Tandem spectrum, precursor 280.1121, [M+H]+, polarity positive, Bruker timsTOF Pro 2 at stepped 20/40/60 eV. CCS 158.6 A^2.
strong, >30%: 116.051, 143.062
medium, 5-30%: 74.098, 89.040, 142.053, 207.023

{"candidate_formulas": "C13H17N3O2S (+2.4 ppm), C11H22NO3PS (-3.5 ppm), C15H15F2NO2 (-8.1 ppm); 24 CHNOPSFCl formulas within 10 ppm", "formula": "C13H17N3O2S", "precursor_ion": "C13H18N3O2S+", "fragments": "207.023 C9H7N2O2S+; 143.062 C9H7N2+; 142.053 C9H6N2+; 74.098 C4H12N+", "neutral_losses": "C4H11N (diethylamine) to 207.023", "smiles": "CCN(CC)S(=O)(=O)Nc1cccc2cccnc12"}
